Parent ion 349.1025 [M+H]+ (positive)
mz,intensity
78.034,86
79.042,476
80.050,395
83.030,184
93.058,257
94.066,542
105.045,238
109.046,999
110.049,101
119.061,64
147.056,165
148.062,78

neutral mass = 348.0944
formula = C17H17FN2O3S
precursor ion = C17H18FN2O3S+
name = N-(1,1-dioxo-1lambda6-thiolan-3-yl)-N-[(2-fluorophenyl)methyl]pyridine-4-carboxamide
smiles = O=C(c1ccncc1)N(Cc1ccccc1F)C1CCS(=O)(=O)C1
instrument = Bruker timsTOF Pro 2
collision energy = 60 eV
ccs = 180.5
